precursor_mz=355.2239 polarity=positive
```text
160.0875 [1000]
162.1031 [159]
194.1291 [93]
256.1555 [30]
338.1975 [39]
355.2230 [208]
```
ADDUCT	[M+H]+
CANDIDATE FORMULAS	C19H26N6O (-0.5 ppm), C18H36ClFOS (+1.9 ppm), C16H35FN2OS2 (-2.4 ppm), C17H31N4O2P (-5.2 ppm), C12H31N6O4P (+6.2 ppm); 32 CHNOPSFCl formulas within 10 ppm
FORMULA	C19H26N6O
FRAGMENTS	338.1975 C19H24N5O+; 194.1291 C10H16N3O+; 162.1031 C9H12N3+; 160.0875 C9H10N3+
NEUTRAL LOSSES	H3N (ammonia) to 338.1975
SMILES	CCn1cc(C2OCCCC2NCc2cnc3c(c2)c(C)nn3C)cn1
NAME	(2R,3S)-N-({1,3-dimethyl-1H-pyrazolo[3,4-b]pyridin-5-yl}methyl)-2-(1-ethyl-1H-pyrazol-4-yl)oxan-3-amine
INSTRUMENT	Bruker timsTOF Pro 2
COLLISION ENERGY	20 eV
CCS	192.4
